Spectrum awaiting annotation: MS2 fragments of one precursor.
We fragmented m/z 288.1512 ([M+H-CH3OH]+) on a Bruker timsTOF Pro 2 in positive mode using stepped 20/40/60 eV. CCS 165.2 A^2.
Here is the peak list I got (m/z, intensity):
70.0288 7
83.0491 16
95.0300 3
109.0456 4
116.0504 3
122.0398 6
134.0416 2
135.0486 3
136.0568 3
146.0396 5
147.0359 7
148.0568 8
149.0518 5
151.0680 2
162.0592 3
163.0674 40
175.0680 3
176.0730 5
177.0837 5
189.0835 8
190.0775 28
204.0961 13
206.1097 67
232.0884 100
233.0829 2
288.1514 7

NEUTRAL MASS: 319.1696
PRECURSOR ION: C16H19FN3O+
FRAGMENTS: 232.0884 C12H11FN3O+; 206.1097 C11H13FN3+; 163.0674 C9H8FN2+
FORMULA: C17H22FN3O2
RDBE: 8
GROUPS: amide; methoxy; aniline nitrogen; nitrile; benzene ring; piperazine; aryl fluoride
SMILES: COC(C)(C)CC(=O)N1CCN(c2cccc(F)c2C#N)CC1
NAME: 2-fluoro-6-[4-(3-methoxy-3-methylbutanoyl)piperazin-1-yl]benzonitrile
